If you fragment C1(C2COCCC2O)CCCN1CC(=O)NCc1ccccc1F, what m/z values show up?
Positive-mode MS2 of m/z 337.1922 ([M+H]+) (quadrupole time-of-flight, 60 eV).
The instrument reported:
# m/z  INTENSITY  Ion
79.055  11.7  C6H7+
81.070  7.0  C6H9+
82.065  35.8  C5H8N+
84.081  100.0  C5H10N+
91.055  8.6
96.082  7.1  C6H10N+
109.046  88.6  C7H6F+
166.123  7.2
Ion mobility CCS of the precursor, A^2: 179.8
